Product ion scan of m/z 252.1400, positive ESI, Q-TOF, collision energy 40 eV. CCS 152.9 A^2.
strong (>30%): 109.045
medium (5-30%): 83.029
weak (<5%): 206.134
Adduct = [M+H]+
Neutral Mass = 251.1322
Formula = C14H18FNO2
Fragments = 109.045 C7H6F+
Rdbe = 6
Groups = carboxylic acid, tertiary amine, benzene ring, piperidine, aryl fluoride
Smiles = CC1CCN(Cc2ccccc2F)C(C(=O)O)C1
